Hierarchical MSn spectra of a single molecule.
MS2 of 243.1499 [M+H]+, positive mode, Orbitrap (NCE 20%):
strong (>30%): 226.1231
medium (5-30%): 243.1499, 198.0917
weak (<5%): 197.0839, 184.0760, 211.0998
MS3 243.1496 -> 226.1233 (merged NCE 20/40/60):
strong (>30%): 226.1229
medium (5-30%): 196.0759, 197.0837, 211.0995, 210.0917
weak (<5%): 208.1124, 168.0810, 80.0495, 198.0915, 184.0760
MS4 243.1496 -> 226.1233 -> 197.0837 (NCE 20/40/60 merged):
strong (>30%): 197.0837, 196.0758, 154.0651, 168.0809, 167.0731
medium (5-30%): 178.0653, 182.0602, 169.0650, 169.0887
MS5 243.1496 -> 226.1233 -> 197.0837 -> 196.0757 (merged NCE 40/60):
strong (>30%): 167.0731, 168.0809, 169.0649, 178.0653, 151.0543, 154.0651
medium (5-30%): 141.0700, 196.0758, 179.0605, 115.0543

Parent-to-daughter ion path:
C15H19N2O+ -(H3N)-> C15H16NO+ -(C2H5)-> C13H11NO+ -(H)-> C13H10NO+
{"formula": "C15H18N2O", "np_class": "Alkaloids > Pseudoalkaloids > Terpenoid alkaloids", "name": "Huperzine A", "smiles": "CC=C1C2C=C(C)CC1(N)c1ccc(=O)[nH]c1C2"}
